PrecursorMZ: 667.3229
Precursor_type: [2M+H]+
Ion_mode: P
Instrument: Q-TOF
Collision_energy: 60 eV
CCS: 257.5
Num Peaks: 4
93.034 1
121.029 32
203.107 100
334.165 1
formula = C18H23NO5
precursor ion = C36H47N2O10+
fragments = 203.107 C13H15O2+; 121.029 C7H5O2+
smiles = O=C(O)C1COCCN1C(=O)c1cccc(OC2CCCCC2)c1
name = 4-[3-(cyclohexyloxy)benzoyl]morpholine-3-carboxylic acid
